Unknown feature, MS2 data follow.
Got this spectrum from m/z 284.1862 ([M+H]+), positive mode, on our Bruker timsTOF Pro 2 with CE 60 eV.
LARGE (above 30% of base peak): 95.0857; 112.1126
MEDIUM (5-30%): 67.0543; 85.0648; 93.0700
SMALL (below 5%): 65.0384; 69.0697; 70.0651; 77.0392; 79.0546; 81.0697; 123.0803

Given [M+H]+, one obtains M = 284.1862 - 1.0073 = 283.1789 Da.
Elemental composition C15H25NO4 (+2.0 ppm, RDBE 4), picked from 11 formulas within 10 ppm.
What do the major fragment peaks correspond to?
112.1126 C7H14N+, loss of C8H12O4
95.0857 C7H11+, loss of C8H15NO4
93.0700 C7H9+, loss of C8H17NO4
85.0648 C5H9O+, loss of C10H17NO3
81.0697 C6H9+, loss of C9H17NO4
67.0543 C5H7+, loss of C10H19NO4
65.0384 C5H5+, loss of C10H21NO4
Proposed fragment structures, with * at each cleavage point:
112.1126 *NC1(*)CCCCCC1
95.0857 *C1(*)CCCCCC1
93.0700 *C1(*)CCCCCC1
85.0648 *C1CCOCC1
Identity: methyl 1-(oxane-4-amido)cycloheptane-1-carboxylate, C15H25NO4, structure COC(=O)C1(NC(=O)C2CCOCC2)CCCCCC1.
